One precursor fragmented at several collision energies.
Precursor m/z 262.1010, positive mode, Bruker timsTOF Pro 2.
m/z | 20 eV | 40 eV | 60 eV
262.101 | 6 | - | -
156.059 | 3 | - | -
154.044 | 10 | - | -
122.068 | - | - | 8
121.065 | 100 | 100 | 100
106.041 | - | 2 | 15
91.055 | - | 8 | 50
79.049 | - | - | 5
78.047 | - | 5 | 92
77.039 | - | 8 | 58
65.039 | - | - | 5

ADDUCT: [M+H]+
FORMULA: C13H15N3OS
SMILES: COc1ccc(CSc2nnc(C3CC3)[nH]2)cc1
